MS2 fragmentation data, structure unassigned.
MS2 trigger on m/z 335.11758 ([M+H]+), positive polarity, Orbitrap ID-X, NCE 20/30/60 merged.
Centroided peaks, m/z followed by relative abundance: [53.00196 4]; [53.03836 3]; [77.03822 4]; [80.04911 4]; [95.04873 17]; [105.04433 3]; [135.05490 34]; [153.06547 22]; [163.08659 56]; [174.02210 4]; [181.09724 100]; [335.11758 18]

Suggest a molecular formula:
C15H18N4O3S
Groups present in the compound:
amide, pyridine, pyrazole
Structure, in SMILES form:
CCn1nc(C(=O)Nc2ccnc(S(C)(=O)=O)c2)cc1C1CC1
